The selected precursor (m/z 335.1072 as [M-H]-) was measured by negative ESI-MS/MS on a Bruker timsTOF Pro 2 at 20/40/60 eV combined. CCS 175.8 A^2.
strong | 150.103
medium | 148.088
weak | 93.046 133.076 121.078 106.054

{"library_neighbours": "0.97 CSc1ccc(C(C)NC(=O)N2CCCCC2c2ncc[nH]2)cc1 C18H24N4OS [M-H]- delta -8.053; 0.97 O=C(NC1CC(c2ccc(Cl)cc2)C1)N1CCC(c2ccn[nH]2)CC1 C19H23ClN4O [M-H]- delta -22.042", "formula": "C16H18ClFN4O", "fragments": "150.103 C8H12N3-, 148.088 C8H10N3-, 93.046 C5H5N2-", "smiles": "O=C(NCc1ccc(Cl)cc1F)N1CCC(c2ccn[nH]2)CC1", "name": "N-[(4-chloro-2-fluorophenyl)methyl]-4-(1H-pyrazol-5-yl)piperidine-1-carboxamide"}
